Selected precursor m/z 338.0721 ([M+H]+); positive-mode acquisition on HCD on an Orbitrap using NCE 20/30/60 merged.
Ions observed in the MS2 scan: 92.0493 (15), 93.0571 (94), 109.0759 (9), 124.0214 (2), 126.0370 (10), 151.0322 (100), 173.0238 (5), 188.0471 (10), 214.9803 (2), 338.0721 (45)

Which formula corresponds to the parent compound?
C15H16ClN3O2S
Propose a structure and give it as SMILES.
COc1cc(NC(=S)NCc2cccnc2)c(OC)cc1Cl
